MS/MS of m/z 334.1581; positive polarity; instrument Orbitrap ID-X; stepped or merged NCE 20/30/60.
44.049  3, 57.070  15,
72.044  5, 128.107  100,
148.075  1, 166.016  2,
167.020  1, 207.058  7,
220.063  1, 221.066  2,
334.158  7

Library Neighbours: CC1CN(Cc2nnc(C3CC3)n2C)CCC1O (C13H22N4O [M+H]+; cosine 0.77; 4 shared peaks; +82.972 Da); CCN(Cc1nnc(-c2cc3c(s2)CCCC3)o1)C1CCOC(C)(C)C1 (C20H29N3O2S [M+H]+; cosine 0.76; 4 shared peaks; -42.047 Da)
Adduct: [M+H]+
Formula: C17H23N3O2S
Diagnostic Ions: 57.070 = butyl cation
Groups: amide; methoxy; thioether; benzene ring; imidazole
Smiles: COc1ccc(-c2cnc(SCCNC(=O)C(C)(C)C)[nH]2)cc1
Name: N-(2-((5-(4-methoxyphenyl)-1H-imidazol-2-yl)thio)ethyl)pivalamide
